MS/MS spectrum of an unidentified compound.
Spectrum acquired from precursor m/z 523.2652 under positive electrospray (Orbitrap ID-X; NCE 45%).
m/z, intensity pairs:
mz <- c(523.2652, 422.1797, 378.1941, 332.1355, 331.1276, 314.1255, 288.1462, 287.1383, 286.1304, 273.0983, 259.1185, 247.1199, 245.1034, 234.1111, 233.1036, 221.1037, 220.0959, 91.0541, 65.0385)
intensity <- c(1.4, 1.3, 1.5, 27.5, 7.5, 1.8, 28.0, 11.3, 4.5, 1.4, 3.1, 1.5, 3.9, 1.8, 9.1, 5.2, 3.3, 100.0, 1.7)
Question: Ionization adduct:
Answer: [M+H]+
Question: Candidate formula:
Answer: C27H34N6O5
Question: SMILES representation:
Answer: COc1cc2nc(N3CCN(C(=O)OCc4ccccc4)C(C(=O)NC(C)(C)C)C3)nc(N)c2cc1OC
